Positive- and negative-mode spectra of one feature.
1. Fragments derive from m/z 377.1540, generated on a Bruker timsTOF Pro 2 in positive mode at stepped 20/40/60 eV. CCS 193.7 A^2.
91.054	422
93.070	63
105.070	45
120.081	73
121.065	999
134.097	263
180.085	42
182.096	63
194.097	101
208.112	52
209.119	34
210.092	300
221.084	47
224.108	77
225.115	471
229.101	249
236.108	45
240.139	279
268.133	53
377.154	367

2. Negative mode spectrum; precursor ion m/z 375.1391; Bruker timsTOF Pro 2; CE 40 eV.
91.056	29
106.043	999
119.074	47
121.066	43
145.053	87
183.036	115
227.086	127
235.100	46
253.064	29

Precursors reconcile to 376.1467 from 377.1540 as [M+H]+, 376.1464 from 375.1391 as [M-H]-.
Formula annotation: C19H24N2O4S
Annotate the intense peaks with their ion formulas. from the [M+H]+ precursor, 240.139 C16H18NO+; 224.108 C15H14NO+; 134.097 C9H12N+; 121.065 C8H9O+; 91.054 C7H7+
What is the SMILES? COc1ccccc1CC(=O)Nc1cc(S(=O)(=O)N(C)C)cc(C)c1C
